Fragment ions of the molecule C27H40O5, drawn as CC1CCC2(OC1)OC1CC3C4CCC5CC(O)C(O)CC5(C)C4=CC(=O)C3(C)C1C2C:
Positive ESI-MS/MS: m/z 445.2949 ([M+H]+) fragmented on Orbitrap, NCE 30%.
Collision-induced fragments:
M/Z: 427.285 331.227 313.218 295.206 203.143 69.070
RelativeIntensity: 0.36 1.00 0.26 0.27 0.27 0.31
